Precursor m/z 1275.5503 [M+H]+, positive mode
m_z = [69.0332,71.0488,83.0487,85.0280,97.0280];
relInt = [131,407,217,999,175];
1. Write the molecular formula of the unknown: C56H90O32
2. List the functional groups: ester; alcohol; glycoside
3. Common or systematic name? Rebaudioside n
4. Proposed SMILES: C=C1CC23CCC4C(C)(C(=O)OC5OC(CO)C(O)C(OC6OC(CO)C(O)C(O)C6O)C5OC5OC(C)C(O)C(O)C5O)CCCC4(C)C2CCC1(OC1OC(CO)C(O)C(OC2OC(CO)C(O)C(O)C2O)C1OC1OC(CO)C(O)C(O)C1O)C3
5. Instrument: Orbitrap ID-X
6. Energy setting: NCE 60%
